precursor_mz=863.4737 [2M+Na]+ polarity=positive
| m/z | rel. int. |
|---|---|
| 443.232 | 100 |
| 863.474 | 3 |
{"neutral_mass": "420.2413", "formula": "C26H32N2O3", "instrument": "Bruker timsTOF Pro 2", "collision_energy": "stepped 20/40/60 eV", "ccs": "295.5"}
